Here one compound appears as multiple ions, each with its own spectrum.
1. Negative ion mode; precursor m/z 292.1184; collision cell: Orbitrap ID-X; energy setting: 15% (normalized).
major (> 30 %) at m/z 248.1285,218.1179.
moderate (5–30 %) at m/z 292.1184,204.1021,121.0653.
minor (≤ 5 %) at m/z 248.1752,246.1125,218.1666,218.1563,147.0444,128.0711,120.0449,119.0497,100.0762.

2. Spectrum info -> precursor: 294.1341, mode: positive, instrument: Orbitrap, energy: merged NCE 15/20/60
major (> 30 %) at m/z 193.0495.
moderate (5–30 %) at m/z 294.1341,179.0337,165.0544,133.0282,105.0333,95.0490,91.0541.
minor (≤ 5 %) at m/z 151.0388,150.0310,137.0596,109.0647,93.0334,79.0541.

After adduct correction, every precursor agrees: 293.1257 from 292.1184 as [M-H]-; 293.1268 from 294.1341 as [M+H]+.
{"formula": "C15H19NO5", "fragments": "from the [M-H]- precursor, 248.1285 C14H18NO3-; 218.1179 C13H16NO2-; 204.1021 C12H14NO2-; 128.0711 C6H10NO2-; 121.0653 C8H9O-", "smiles": "Cc1cc(OC)c(C(=O)O)cc1C(=O)NCC1CCCO1"}
